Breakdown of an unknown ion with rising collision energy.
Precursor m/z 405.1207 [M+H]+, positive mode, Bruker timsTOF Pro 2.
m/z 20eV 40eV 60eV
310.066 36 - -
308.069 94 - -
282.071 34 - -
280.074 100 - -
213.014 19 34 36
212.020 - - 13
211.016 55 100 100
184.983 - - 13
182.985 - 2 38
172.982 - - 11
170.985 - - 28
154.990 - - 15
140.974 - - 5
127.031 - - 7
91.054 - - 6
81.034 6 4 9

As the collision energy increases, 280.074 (C14H15ClNO3+) gives way to 211.016 (C10H8ClO3+) as the dominant ion.
1. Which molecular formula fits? C20H21ClN2O5
2. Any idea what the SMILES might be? C1CC(C(=O)NCc2ccco2)N(C(=O)c2cc(Cl)c3c(c2)OCCCO3)C1
